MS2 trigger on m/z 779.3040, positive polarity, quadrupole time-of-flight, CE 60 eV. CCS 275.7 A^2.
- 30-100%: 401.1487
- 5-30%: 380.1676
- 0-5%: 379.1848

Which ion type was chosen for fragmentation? [2M+Na]+. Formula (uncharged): C22H22N2O4.
